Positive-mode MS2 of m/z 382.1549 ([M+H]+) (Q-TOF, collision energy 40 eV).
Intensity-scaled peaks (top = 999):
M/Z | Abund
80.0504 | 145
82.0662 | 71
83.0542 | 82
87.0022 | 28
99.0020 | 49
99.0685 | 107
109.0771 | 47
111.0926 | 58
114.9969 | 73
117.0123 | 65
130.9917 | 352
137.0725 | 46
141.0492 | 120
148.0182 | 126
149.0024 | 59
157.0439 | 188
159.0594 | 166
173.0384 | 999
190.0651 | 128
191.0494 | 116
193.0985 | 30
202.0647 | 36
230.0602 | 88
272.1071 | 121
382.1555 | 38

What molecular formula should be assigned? C16H23N5O4S. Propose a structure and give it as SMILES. CC(C)n1cnc(S(=O)(=O)NCC2CCC(c3nc(C4CC4)no3)O2)c1.
